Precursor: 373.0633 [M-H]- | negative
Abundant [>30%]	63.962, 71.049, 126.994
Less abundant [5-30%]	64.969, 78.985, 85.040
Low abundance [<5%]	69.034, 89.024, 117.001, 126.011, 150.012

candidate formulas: C15H19ClN2O5S (+0.7 ppm), C13H12F6N2O4 (+1.2 ppm), C16H21Cl2N2O2P (-3.2 ppm), C13H15F5N2O3S (-4.8 ppm); 88 CHNOPSFCl formulas within 5 ppm
formula: C15H19ClN2O5S
smiles: CC(Oc1ccc(Cl)cc1)C(=O)NNC(=O)CC1CCS(=O)(=O)C1
name: 2-(4-chlorophenoxy)-N'-[2-(1,1-dioxothiolan-3-yl)acetyl]propanehydrazide
instrument: Orbitrap ID-X
collision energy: 60% (normalized)
